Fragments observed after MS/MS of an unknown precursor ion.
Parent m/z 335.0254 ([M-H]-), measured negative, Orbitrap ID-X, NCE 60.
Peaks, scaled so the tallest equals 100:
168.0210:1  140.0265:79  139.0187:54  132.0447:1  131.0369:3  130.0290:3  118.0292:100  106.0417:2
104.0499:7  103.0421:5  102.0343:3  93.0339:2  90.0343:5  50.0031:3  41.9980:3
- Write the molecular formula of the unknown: C15H13ClN2O3S
- Proposed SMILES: Cc1ccc(NS(=O)(=O)Cc2noc3ccccc23)c(Cl)c1
